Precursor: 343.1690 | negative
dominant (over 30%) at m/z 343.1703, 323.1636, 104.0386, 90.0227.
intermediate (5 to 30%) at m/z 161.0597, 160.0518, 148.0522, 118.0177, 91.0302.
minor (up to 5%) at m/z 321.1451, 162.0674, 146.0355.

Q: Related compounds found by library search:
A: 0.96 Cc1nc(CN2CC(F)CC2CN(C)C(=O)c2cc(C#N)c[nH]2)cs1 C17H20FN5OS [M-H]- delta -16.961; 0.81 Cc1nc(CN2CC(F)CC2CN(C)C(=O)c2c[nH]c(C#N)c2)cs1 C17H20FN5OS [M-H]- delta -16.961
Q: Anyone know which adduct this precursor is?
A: [M-H]-
Q: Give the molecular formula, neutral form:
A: C17H21FN6O
Q: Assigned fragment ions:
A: 323.1636 C17H19N6O-; 160.0518 C8H6N3O-; 148.0522 C7H6N3O-; 146.0355 C7H4N3O-; 91.0302 C5H3N2-
Q: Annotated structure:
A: CN(CC1CC(F)CN1Cc1cnn(C)c1)C(=O)c1cc(C#N)c[nH]1
Q: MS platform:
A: Bruker timsTOF Pro 2
Q: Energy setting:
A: 20/40/60 eV combined
Q: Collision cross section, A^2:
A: 177.5
